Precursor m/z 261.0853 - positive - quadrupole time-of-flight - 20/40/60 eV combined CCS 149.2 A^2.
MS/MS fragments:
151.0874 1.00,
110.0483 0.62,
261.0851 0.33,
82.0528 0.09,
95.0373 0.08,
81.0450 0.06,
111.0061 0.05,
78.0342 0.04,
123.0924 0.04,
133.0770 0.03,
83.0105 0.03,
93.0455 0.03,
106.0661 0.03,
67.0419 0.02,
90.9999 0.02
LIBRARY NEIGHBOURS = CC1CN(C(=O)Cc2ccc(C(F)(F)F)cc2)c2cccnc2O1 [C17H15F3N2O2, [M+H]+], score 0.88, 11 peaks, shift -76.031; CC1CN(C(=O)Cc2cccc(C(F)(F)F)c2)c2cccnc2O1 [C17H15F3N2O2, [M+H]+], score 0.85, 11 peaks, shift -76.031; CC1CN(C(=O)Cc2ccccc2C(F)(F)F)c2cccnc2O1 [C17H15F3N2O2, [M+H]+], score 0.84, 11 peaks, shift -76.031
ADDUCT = [M+H]+
FORMULA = C11H11F3N2O2
SMILES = CC1CN(C(=O)CC(F)(F)F)c2cccnc2O1
